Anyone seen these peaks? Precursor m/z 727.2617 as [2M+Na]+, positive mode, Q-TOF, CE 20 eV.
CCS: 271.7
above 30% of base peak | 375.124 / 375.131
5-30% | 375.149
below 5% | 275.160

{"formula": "C16H21FN4O2S"}
